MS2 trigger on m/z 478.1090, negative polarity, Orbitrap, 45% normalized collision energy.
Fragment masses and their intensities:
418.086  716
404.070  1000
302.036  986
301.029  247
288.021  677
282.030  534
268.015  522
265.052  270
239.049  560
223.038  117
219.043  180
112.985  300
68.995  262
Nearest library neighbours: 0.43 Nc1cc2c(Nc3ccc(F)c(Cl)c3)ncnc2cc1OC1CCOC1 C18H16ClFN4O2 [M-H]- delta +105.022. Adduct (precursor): [M-H]-. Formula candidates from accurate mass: C24H19ClFN5O3 (+0.5 ppm), C20H23ClF4N3O2P (+2.1 ppm), C16H23ClF5N5O2S (-3.8 ppm), C21H19F2N3O8 (+4.7 ppm), C23H16F3N7S (+4.8 ppm); 183 CHNOPSFCl formulas within 5 ppm. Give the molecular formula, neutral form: C24H19ClFN5O3. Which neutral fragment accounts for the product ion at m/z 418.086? C2H4O2. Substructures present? alcohol; nitrile; benzene ring; pyridine; aryl fluoride; aryl chloride. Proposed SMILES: N#Cc1ccc(Cn2nc(-c3cc(Cl)c(NCC(O)CO)nc3F)c3ccccc3c2=O)cc1. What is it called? HBV-IN-4.
